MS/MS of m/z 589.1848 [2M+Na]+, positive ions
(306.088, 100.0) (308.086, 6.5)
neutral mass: 283.0975
formula: C14H18ClNO3
instrument: Bruker timsTOF Pro 2
collision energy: 20/40/60 eV combined
ccs: 255.3
